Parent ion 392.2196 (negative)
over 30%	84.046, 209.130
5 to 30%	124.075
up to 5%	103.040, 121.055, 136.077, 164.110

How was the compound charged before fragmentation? [M+HCOO]-
Candidate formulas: C19H29N3O3 (+1.5 ppm), C14H30ClN7O (+3.9 ppm), C17H26FN7 (-5.7 ppm); 19 CHNOPSFCl formulas within 10 ppm
Give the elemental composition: C19H29N3O3
Ion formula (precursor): C20H30N3O5-
Hydrogen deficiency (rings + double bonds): 7
Annotation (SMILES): Cc1noc(C)c1C(C)(C)NC(=O)C1CCC(NC(=O)C2CC2)CC1
Which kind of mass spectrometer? Bruker timsTOF Pro 2
Collision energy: 40 eV
Collision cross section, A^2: 198.3
